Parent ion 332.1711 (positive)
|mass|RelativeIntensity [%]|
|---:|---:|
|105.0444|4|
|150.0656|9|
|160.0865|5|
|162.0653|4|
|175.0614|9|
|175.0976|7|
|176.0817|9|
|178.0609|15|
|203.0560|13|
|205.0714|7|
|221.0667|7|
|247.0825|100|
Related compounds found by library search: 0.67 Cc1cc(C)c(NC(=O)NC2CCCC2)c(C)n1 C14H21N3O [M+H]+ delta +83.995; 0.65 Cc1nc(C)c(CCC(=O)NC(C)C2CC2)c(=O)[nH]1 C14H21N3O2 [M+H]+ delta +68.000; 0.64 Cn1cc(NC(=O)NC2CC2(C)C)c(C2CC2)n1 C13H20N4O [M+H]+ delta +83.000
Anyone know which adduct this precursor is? [M+H]+
Candidate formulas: C10H22N9O2P (+1.3 ppm), C16H21N5O3 (-1.9 ppm), C15H25NO7 (+2.2 ppm), C13H27F2NO4S (+2.8 ppm); 19 CHNOPSFCl formulas within 5 ppm
Top-ranked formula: C16H21N5O3
Parent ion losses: C5H11N (piperidine) to 247.0825
Functional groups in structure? tertiary amine, piperidine, imidazole, pyrimidine
Can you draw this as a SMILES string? c1(=O)n(CCN2CCCCC2)c(=O)c2c(nc3oc(C)cn32)n1C
Instrument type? Orbitrap ID-X
CE: NCE 60%
